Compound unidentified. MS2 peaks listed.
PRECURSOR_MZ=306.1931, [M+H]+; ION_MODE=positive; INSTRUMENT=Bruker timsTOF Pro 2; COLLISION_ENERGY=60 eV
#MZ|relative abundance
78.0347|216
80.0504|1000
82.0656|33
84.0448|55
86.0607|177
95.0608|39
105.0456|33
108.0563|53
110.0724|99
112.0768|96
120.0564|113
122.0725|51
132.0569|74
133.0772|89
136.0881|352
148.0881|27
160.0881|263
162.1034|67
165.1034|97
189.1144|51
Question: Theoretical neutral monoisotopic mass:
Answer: 305.1852
Question: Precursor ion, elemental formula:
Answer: C15H24N5O2+
Question: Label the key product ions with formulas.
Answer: 160.0881 C9H10N3+; 136.0881 C7H10N3+; 80.0504 C5H6N+
Question: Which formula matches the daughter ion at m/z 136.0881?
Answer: C7H10N3+
Question: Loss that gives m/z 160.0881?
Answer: C6H14N2O2
Question: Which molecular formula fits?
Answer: C15H23N5O2
Question: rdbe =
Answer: 7
Question: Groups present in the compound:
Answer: amide, methoxy, tertiary amine, pyrrolidine
Question: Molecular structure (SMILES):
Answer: COC1CC(c2nc(C3CC3)n[nH]2)N(CC(=O)N2CCC2)C1
